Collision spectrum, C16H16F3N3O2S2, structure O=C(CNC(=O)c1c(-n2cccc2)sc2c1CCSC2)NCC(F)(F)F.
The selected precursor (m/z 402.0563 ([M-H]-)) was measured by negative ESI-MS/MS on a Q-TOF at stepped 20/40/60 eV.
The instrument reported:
moz = [402.054,174.036,382.049,161.016,274.993,342.042,243.057,177.021,382.034,348.066,68.995,220.020,202.030,348.055,220.027,181.028,368.073,295.003]
RelativeIntensity = [1.00,0.68,0.49,0.42,0.27,0.18,0.16,0.15,0.14,0.11,0.11,0.07,0.05,0.04,0.04,0.04,0.03,0.03]
CCS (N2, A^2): 189.9
